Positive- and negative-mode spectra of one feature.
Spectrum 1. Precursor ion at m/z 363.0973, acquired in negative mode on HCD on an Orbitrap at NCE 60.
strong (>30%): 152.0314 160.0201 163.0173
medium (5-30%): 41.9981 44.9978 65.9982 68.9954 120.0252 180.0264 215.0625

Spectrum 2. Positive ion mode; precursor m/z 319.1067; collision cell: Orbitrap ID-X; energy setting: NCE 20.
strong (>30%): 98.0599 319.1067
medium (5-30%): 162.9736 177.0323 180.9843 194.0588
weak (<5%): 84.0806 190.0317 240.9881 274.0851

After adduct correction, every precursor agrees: 318.0991 from 363.0973 as [M+HCOO]-; 318.0994 from 319.1067 as [M+H]+.
formula	C14H14F4N2O2
fragments	from the [M+H]+ precursor, 194.0588 C8H8F4N+; 177.0323 C8H5F4+; 98.0599 C5H8NO+; 84.0806 C5H10N+
smiles	O=C1CCCC(C(=O)NCc2ccc(F)cc2C(F)(F)F)N1
